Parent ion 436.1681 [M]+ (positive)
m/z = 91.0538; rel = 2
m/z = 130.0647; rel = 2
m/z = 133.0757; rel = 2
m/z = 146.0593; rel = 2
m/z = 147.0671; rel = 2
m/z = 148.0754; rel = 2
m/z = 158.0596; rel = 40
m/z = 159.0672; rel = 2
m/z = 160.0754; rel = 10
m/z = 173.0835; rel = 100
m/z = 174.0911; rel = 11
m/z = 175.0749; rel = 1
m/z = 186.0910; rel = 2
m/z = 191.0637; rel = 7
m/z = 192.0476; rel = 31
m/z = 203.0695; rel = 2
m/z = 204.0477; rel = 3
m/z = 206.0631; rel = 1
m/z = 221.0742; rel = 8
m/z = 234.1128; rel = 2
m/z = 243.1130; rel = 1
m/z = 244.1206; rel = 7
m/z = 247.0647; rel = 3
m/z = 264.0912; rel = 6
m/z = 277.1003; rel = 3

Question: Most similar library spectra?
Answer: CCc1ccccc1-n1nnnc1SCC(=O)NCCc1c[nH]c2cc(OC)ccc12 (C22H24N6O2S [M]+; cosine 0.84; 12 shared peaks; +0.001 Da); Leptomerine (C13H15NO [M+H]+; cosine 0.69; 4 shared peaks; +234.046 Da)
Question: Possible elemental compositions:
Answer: C11H29FN8O5S2 (0.0 ppm), C13H26FN10O2PS (+0.9 ppm), C22H24N6O2S (+1.2 ppm), C19H30F2N2O3S2 (+4.7 ppm); 99 CHNOPSFCl formulas within 5 ppm
Question: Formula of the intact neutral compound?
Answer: C22H24N6O2S
Question: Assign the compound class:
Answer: Tetrazoles
Question: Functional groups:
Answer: amide; methoxy; thioether; benzene ring; indole
Question: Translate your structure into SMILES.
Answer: COc1ccc2c(CCNC(=O)C(C)Sc3nnnn3-c3cccc(C)c3)c[nH]c2c1
Question: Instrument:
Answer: Orbitrap ID-X
Question: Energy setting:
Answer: merged NCE 20/30/60
